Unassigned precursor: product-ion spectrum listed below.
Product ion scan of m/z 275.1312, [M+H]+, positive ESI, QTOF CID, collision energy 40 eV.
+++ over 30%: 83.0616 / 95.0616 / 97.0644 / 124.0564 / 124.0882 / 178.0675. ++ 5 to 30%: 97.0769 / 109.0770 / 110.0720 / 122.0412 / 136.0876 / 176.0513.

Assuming [M+H]+, what neutral mass results? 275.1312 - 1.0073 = 274.1239 Da.
Of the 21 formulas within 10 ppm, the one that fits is C14H15FN4O (+3.4 ppm, RDBE 9).
Fragment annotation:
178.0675 C10H9FNO+, loss of C4H7N3
176.0513 C10H7FNO+, loss of C4H9N3
124.0564 C7H7FN+, loss of C7H9N3O
122.0412 C7H5FN+, loss of C7H11N3O
83.0616 C4H7N2+, loss of C10H9FN2O
Explained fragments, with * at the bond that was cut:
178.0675 *C1CCN(c2ccccc2F)C1=O
176.0513 *C1CCN(c2ccccc2F)C1=O
124.0564 *CN(*)c1ccccc1F
122.0412 *CN(*)c1ccccc1F
Taken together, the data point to Cn1cc(NC2CCN(c3ccccc3F)C2=O)cn1 (C14H15FN4O).
FYI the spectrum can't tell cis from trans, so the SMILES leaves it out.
